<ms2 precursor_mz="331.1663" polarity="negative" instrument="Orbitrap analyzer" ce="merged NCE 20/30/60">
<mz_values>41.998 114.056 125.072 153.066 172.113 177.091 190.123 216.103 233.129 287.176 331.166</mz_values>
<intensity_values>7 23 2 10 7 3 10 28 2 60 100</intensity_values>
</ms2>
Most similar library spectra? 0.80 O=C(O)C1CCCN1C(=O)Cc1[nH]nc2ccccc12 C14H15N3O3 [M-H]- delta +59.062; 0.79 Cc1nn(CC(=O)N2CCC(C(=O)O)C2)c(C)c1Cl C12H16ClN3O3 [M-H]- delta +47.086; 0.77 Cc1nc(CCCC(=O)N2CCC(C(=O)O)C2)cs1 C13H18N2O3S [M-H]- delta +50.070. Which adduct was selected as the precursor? [M-H]-. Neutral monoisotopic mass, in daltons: 332.1736. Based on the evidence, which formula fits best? C18H24N2O4. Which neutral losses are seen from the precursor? CO2 (carbon dioxide) to 287.176. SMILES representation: CC(C)(C)c1ccc(C(=O)NCC(=O)NC(C(=O)O)C2CC2)cc1.
